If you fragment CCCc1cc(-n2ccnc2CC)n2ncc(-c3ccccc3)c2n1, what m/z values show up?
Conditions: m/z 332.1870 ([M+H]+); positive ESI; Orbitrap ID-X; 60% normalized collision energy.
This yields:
S above 30% of base peak: 97.076; 116.049; 143.060; 207.079 | M 5-30%: 167.060; 248.106; 277.145; 303.148
